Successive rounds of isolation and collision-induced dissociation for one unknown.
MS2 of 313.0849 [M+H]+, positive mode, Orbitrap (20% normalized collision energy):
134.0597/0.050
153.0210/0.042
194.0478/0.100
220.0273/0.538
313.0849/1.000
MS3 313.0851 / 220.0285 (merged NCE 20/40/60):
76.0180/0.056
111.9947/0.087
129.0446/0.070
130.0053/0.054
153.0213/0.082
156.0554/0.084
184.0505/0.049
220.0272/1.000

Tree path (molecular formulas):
C16H14ClN4O+, minus C6H7N gives C10H7ClN3O+
FORMULA: C16H13ClN4O
SMILES: c1nn(-c2cccnc2Cl)c(C)c1C(=O)Nc1ccccc1
